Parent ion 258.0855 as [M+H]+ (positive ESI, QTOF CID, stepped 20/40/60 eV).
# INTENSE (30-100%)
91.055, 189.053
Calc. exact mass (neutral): 257.0776
Formulas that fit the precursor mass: C7H16ClN3O5 (+1.5 ppm), C11H10F3N3O (+2.4 ppm), C9H7N9O (+3.4 ppm), C11H13F2N3S (-6.2 ppm); 20 CHNOPSFCl formulas within 10 ppm
Suggest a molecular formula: C11H10F3N3O
Precursor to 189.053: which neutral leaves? C2H3N3
Signature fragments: 91.055 = benzyl/tropylium
What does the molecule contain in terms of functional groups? benzene ring, trifluoromethyl
Predicted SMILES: FC(F)(F)COc1ccccc1Cn1ccnn1
Compound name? 1-{[2-(2,2,2-trifluoroethoxy)phenyl]methyl}-1H-1,2,3-triazole
